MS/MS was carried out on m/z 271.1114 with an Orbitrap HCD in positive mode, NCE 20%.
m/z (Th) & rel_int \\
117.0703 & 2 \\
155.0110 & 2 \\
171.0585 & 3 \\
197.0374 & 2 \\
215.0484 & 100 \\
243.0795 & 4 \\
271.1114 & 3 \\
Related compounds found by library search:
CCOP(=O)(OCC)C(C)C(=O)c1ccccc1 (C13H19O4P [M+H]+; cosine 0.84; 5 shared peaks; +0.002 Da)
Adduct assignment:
[M+H]+
Deduce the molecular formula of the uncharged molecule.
C12H18N2O3S
Which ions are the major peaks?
243.0795 C10H15N2O3S+; 215.0484 C8H11N2O3S+; 171.0585 C7H11N2OS+
Identify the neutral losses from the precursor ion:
C2H4 (ethylene) to 243.0795; C4H8 (butene) to 215.0484; C5H8O2 (a Boc group, as isobutene + CO2) to 171.0585
Canonical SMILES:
CC(C)(C)OC(=O)Nc1ccc(S(C)(=N)=O)cc1
